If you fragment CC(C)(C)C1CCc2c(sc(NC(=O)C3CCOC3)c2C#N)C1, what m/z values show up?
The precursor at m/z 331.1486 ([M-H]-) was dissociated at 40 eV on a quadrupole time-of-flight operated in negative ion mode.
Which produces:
176.012:118 206.101:108[C12H16NS-] 232.104:300[C13H16N2S-] 247.055:430[C12H11N2O2S-] 273.070:134[C14H13N2O2S-] 331.149:999[C18H23N2O2S-]
